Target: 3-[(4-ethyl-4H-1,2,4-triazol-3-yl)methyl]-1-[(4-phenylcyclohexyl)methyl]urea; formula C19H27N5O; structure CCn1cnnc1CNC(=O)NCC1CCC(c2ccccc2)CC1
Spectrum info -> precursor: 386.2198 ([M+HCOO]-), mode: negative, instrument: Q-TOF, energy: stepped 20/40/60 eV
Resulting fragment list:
tall (over 30%): 97.0514 / 340.2131
medium (5 to 30%): 312.1824 / 386.2192
